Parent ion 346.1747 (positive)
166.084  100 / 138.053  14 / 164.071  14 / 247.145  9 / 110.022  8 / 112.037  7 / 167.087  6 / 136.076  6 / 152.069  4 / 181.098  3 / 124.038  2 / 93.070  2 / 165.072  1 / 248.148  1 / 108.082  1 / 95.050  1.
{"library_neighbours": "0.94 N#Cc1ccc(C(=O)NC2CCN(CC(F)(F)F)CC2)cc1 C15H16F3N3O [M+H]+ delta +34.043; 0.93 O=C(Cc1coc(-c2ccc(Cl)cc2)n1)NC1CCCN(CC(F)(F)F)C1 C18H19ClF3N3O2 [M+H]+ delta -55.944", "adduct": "[M+H]+", "candidate_formulas": "C18H26ClF2NO (+0.9 ppm), C12H28ClN3O6 (+2.2 ppm), C16H22F3N3O2 (+2.9 ppm); 47 CHNOPSFCl formulas within 10 ppm", "formula": "C16H22F3N3O2", "smiles": "CC(C)c1cc(C(=O)NC2CCCN(CC(F)(F)F)C2)cc(O)n1", "instrument": "Bruker timsTOF Pro 2", "collision_energy": "40 eV", "ccs": "181.6"}
